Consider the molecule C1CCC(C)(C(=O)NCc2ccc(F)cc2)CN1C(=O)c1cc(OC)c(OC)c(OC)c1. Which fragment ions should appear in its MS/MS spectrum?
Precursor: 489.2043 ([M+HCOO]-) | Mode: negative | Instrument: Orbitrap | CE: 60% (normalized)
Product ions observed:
ions = [
    (44.9979,100),
    (153.0558,14),
    (208.0619,24),
    (222.0781,10),
    (261.1015,18),
    (276.1243,27),
    (292.1570,14)
]
